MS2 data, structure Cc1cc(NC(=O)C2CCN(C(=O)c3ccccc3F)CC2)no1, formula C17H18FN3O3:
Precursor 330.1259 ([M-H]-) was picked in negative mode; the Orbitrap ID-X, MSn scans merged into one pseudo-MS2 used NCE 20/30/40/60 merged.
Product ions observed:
97.040 <100> [C4H5N2O-]
330.126 <79> [C17H17FN3O3-]
96.033 <18> [C4H4N2O-]
274.100 <16> [C14H13FN3O2-]
41.998 <4> [CNO-]
41.014 <3>
82.029 <2> [C4H4NO-]
